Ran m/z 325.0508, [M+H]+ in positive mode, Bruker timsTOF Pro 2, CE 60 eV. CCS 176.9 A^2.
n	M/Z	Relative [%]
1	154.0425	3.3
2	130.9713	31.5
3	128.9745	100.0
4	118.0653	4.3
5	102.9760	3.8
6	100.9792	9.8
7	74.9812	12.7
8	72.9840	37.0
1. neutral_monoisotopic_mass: 324.0432
2. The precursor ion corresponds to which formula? C15H15Cl2N2O2+
3. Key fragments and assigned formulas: 154.0425 C8H9ClN+; 128.9745 C5H2ClO2+; 118.0653 C8H8N+; 100.9792 C4H2ClO+; 72.9840 C3H2Cl+
4. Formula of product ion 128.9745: C5H2ClO2+
5. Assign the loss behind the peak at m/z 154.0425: C7H6ClNO2
6. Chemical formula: C15H14Cl2N2O2
7. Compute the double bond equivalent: 9
8. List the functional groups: amide, aniline nitrogen, benzene ring, piperazine, furan, aryl chloride
9. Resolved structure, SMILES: O=C(c1ccc(Cl)o1)N1CCN(c2cccc(Cl)c2)CC1
